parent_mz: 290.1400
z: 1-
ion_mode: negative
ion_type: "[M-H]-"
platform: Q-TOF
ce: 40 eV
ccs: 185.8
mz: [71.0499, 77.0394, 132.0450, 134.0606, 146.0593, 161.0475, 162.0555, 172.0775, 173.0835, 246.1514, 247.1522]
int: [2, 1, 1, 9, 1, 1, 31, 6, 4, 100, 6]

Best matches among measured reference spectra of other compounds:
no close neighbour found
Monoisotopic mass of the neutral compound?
291.1471
Formula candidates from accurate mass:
C16H21NO4 (+0.7 ppm), C13H22FNO5 (-3.2 ppm), C9H18F5N5 (-3.3 ppm), C12H17N7O2 (+10.0 ppm); 17 CHNOPSFCl formulas within 10 ppm
Elemental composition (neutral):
C16H21NO4
Key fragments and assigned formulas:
246.1514 C15H20NO2-; 172.0775 C11H10NO-; 162.0555 C9H8NO2-; 134.0606 C8H8NO-
Structural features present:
carboxylic acid, amide, benzene ring, pyrrolidine
Output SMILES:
CC(C)COC1CCN(C(=O)c2ccc(C(=O)O)cc2)C1
